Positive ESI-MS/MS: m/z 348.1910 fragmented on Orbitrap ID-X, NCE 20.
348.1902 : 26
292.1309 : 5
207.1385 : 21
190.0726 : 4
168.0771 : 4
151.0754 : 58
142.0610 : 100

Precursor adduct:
[M+H]+
Monoisotopic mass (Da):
347.1845
What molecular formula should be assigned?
C18H25N3O4
Parent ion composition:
C18H26N3O4+
MS2 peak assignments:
151.0754 C9H11O2+, 142.0610 C5H8N3O2+
What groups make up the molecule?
amide; methoxy; benzene ring; pyrazole
SMILES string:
c1cc(C(C)NC(=O)c2cc(=O)[nH]n2C)cc(OC)c1OCCCC
